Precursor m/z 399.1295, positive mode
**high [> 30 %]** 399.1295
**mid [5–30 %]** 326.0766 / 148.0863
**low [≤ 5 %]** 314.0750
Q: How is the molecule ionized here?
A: [M+H]+
Q: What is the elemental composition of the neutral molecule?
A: C17H20F2N4O3S
Q: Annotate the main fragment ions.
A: 326.0766 C14H14F2N3O2S+; 148.0863 C8H10N3+
Q: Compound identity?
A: N-{[5-(2,4-DIFLUOROBENZENESULFONYL)-3-METHYL-3H,4H,5H,6H,7H-IMIDAZO[4,5-C]PYRIDIN-2-YL]METHYL}PROPANAMIDE
Q: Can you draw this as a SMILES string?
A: n1(C)c(CNC(=O)CC)nc2c1CN(S(=O)(=O)c1ccc(F)cc1F)CC2
Q: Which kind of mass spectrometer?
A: Orbitrap ID-X
Q: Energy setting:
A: NCE 20%
